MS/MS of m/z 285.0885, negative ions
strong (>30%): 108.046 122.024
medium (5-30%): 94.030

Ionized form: [M-H]-. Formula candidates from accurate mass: C8H20ClN4O3P (-1.3 ppm), C15H14N2O4 (+1.5 ppm), C11H21F2O2PS (-3.6 ppm), C15H17ClF2O (+7.6 ppm); 40 CHNOPSFCl formulas within 10 ppm. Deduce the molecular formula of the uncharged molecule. C15H14N2O4. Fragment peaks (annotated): 122.024 C6H4NO2-, 108.046 C6H6NO-, 94.030 C5H4NO-. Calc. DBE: 10. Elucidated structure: Cc1cc(=O)[nH]cc1C(=O)Nc1ccc2c(c1)OCCO2. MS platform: Bruker timsTOF Pro 2. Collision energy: 40 eV. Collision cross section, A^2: 174.0.
